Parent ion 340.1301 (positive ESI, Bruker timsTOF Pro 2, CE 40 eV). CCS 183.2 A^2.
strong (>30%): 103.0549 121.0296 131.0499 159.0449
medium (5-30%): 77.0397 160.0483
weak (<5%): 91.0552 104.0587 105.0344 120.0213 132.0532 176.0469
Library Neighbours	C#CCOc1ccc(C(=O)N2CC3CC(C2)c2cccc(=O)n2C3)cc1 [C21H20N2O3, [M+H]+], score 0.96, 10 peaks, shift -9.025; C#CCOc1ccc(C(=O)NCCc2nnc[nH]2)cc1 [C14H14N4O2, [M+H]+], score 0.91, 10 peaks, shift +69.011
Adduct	[M+H]+
Formula	C18H17N3O4
Fragments	159.0449 C10H7O2+, 131.0499 C9H7O+, 121.0296 C7H5O2+, 103.0549 C8H7+, 77.0397 C6H5+
Diagnostic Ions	105.0344 = benzoyl; 77.0397 = phenyl
Smiles	C#CCOc1ccc(C(=O)N2CCc3[nH]nc(C(=O)OC)c3C2)cc1
